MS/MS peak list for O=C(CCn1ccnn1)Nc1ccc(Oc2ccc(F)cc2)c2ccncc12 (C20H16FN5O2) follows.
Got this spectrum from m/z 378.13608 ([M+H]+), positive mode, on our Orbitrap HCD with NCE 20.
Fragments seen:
Intense (over 30%): 253.07735	378.13599
Moderate (5 to 30%): 168.06836	198.07893	267.09320	279.09332	281.07284	309.10385
Faint (up to 5%): 124.05064	252.08206	350.13007
